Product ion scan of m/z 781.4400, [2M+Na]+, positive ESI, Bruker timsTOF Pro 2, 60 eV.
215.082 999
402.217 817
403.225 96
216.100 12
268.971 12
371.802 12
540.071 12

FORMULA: C23H29N3O2
GROUPS: amide, benzene ring, piperidine, pyrrolidine, pyrimidine
SMILES: Cc1nc(C(C)(C)C)[nH]c(=O)c1C(=O)N1C2CCC1CC(c1ccccc1)C2
NAME: 2-tert-butyl-6-methyl-5-[(1R,3R,5S)-3-phenyl-8-azabicyclo[3.2.1]octane-8-carbonyl]-3,4-dihydropyrimidin-4-one
